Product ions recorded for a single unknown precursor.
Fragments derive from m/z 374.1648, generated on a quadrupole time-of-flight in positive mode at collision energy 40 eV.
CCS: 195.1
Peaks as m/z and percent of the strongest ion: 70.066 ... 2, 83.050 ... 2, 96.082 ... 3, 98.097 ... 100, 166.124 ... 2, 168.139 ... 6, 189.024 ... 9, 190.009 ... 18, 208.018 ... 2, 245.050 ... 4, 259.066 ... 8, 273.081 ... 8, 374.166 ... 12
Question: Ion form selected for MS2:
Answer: [M+H]+
Question: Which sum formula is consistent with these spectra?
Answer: C18H23N5O2S
Question: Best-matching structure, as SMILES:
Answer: O=C(NC1CCN(CC2CCOC2)CC1)c1csc(-c2cnccn2)n1
